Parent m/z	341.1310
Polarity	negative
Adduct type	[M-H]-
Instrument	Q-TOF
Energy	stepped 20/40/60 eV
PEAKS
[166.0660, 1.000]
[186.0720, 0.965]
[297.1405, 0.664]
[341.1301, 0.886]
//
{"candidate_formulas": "C19H19FN2O3 (+0.9 ppm), C12H24F2N4OS2 (+6.8 ppm), C13H24ClFN2O5 (+7.3 ppm); 63 CHNOPSFCl formulas within 10 ppm", "formula": "C19H19FN2O3", "groups": "carboxylic acid; amide; benzene ring; pyridine; piperidine; aryl fluoride", "smiles": "O=C(O)C1CCCN(C(=O)c2cc(C3CC3)nc3ccc(F)cc23)C1"}
